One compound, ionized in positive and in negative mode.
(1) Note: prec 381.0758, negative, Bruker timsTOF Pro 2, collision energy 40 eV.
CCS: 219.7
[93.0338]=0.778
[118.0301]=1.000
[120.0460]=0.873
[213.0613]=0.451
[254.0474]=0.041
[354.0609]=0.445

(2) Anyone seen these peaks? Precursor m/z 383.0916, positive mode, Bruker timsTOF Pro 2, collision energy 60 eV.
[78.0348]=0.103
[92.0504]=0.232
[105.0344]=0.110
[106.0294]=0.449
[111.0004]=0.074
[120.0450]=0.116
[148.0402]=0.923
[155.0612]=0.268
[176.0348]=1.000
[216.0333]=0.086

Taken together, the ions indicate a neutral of 382.0831 from 381.0758 as [M-H]-, 382.0843 from 383.0916 as [M+H]+.
Empirical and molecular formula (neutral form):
C19H15ClN4O3
What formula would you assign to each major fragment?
from the [M+H]+ precursor, 176.0348 C9H6NO3+, 155.0612 C10H7N2+, 148.0402 C8H6NO2+, 106.0294 C6H4NO+, 92.0504 C6H6N+
Proposed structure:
Cc1cn(-c2ccccc2Cl)nc1NC(=O)c1ccc2c(c1)NC(=O)CO2
